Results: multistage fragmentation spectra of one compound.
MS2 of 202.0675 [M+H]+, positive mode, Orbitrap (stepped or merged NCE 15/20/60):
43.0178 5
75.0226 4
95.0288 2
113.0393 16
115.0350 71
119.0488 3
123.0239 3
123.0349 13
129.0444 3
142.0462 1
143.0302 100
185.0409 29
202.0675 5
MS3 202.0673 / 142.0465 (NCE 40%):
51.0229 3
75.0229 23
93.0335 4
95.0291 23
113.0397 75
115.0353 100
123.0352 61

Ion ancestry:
C9H10F2NO2+, minus C2H4O2 gives C7H6F2N+
FORMULA: C9H9F2NO2
SMILES: Fc1ccc(C(N)CC(=O)O)c(F)c1
